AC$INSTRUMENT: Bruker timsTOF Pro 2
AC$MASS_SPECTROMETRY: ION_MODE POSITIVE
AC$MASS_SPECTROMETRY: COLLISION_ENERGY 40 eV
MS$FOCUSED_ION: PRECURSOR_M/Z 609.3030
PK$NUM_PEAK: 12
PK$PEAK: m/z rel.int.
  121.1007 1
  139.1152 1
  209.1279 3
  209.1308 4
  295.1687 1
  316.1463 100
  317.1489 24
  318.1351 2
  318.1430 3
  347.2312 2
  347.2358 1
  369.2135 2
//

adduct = [2M+Na]+
neutral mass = 293.1562
precursor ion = C30H46N6NaO2S2+
fragments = 316.1463 C15H23N3NaOS+
formula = C15H23N3OS
rdbe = 6
groups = amide, thioether, pyrazole
smiles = CCn1cc(C(=O)N2CCSC3(CCCCC3)C2)cn1
